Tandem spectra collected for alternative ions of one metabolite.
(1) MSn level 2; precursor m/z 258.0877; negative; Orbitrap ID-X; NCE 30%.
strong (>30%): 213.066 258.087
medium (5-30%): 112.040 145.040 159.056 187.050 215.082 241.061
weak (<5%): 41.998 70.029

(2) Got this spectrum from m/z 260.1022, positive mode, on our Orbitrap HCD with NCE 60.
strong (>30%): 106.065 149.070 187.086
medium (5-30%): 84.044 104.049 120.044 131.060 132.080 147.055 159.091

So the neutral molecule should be 259.0950 from 258.0877 as [M-H]-; 259.0949 from 260.1022 as [M+H]+.
FORMULA	C13H13N3O3
FRAGMENTS	from the [M+H]+ precursor, 187.086 C11H11N2O+; 159.091 C10H11N2+; 149.070 C8H9N2O+; 106.065 C7H8N+; 84.044 C4H6NO+
SMILES	Nc1cccc2c1CN(C1CCC(=O)NC1=O)C2=O
NAME	Lenalidomide
